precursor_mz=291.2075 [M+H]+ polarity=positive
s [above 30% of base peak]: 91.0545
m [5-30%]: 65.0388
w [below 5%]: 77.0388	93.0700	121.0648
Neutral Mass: 290.1994
Formula: C17H26N2O2
Precursor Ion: C17H27N2O2+
Fragments: 91.0545 C7H7+; 65.0388 C5H5+
Rdbe: 6
Smiles: COc1ccccc1CN(C)C1CCN(C(C)(C)C)C1=O
Instrument: Bruker timsTOF Pro 2
Collision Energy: 60 eV
Ccs: 169.6
